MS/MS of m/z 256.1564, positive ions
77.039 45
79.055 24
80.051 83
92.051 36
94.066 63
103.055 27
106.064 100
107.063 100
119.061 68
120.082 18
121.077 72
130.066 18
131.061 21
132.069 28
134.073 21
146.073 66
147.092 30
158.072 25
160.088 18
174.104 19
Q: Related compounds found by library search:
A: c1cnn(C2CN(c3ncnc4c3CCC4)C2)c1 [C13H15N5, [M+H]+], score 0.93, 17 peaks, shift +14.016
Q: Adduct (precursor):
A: [M+H]+
Q: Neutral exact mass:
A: 255.1484
Q: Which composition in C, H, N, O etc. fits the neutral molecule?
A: C14H17N5
Q: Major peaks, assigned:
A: 121.077 C7H9N2+, 119.061 C7H7N2+, 107.063 C6H7N2+, 106.064 C7H8N+, 80.051 C5H6N+
Q: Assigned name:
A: 1-(1-{5H,6H,7H-cyclopenta[d]pyrimidin-4-yl}azetidin-3-yl)-4-methyl-1H-pyrazole
Q: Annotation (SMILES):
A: C1CCc2c1ncnc2N1CC(n2cc(C)cn2)C1
Q: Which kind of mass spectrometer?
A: Bruker timsTOF Pro 2
Q: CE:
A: 60 eV
Q: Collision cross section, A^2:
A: 162.5
